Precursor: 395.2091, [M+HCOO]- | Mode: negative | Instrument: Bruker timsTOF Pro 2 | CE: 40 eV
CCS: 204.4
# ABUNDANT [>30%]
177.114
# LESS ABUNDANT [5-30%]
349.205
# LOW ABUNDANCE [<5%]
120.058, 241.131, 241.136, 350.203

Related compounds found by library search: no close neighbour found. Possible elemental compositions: C21H26N4O (+0.7 ppm), C13H27F5N4O (+1.1 ppm), C15H31ClN4O3 (+6.9 ppm); 28 CHNOPSFCl formulas within 10 ppm. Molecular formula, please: C21H26N4O. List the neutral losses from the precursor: CH2O2 (formic acid from the adduct) to 349.205. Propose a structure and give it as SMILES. O=C(CC1CCCc2ccccc21)N1CCC(Nc2cccnn2)CC1.
